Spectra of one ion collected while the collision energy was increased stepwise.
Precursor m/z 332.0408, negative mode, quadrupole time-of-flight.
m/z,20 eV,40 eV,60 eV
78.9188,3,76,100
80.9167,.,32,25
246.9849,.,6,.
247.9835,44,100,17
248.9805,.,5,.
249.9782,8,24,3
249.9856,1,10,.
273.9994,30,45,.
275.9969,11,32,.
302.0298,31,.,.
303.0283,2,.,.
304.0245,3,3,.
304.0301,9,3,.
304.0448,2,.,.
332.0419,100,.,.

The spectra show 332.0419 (C15H15BrN3O-) as the strongest signal at low energy, with 78.9188 (Br-) taking its place at high energy.
Adduct: [M-H]-
Formula: C15H16BrN3O
Smiles: OCC1CC(Nc2ccnc(-c3ccc(Br)cc3)n2)C1
